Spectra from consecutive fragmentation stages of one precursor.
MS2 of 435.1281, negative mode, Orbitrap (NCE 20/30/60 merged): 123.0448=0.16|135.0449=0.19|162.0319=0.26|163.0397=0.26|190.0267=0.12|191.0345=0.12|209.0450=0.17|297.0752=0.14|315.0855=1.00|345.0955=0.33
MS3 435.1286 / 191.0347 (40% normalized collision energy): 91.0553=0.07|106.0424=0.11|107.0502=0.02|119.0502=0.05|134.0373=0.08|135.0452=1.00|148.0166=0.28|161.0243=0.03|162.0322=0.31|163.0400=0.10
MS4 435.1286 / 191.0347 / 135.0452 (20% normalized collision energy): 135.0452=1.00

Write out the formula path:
C21H23O10-, minus C11H16O6 gives C10H7O4-, minus C2O2 gives C8H7O2-
Which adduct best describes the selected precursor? [M-H]-. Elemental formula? C21H24O10. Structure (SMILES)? O=C(c1ccc(O)c(C2OC(CO)C(O)C(O)C2O)c1O)C(O)Cc1ccc(O)cc1. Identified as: Coatlin A. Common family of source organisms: Fabaceae.
